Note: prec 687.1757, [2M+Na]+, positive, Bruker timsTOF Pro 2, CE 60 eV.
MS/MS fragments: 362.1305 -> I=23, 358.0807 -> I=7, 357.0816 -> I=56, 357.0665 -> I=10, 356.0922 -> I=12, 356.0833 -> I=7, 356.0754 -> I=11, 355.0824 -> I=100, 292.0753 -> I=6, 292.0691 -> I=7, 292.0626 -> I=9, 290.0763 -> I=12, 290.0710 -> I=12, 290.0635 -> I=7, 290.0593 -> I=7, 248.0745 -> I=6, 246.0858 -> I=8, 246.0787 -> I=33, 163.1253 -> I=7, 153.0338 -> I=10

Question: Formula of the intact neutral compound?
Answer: C17H17ClN2O3
Question: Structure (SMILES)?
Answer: c1ccc(C(CO)NC(=O)c2cc(NC(C)=O)ccc2Cl)cc1
